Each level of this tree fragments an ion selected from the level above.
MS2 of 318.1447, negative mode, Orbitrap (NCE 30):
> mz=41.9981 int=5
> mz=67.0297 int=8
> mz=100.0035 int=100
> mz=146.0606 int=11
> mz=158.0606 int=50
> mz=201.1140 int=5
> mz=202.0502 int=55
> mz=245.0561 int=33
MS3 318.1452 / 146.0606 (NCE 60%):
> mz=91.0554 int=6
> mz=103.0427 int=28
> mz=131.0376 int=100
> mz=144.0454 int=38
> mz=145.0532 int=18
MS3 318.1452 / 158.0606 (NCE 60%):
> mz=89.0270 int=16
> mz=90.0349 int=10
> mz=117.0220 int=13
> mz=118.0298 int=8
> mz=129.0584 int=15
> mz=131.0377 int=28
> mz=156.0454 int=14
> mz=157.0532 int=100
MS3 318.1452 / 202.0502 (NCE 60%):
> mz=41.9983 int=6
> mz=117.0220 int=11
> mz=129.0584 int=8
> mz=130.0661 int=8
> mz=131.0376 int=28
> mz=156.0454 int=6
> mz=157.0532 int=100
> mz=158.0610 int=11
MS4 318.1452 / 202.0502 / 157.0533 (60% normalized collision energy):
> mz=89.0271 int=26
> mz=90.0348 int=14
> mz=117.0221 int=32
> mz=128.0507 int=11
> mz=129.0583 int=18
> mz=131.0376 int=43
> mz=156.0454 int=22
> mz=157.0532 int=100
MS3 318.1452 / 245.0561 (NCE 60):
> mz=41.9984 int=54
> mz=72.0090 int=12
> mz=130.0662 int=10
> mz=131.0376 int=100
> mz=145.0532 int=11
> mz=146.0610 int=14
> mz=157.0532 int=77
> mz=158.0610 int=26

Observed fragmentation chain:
C16H20N3O4-, minus C7H12N2O3 gives C9H8NO-
C16H20N3O4-, minus C6H12N2O3 gives C10H8NO-
C16H20N3O4-, minus C5H12N2O gives C11H8NO3-, minus CHO2 gives C10H7NO-
C16H20N3O4-, minus C4H11N gives C12H9N2O4-
Which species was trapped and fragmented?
[M-H]-
Which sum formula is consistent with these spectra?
C16H21N3O4
Give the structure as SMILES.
c1(O)ccc2[nH]cc(CC(NC(=O)N(C)C(C)C)C(=O)O)c2c1
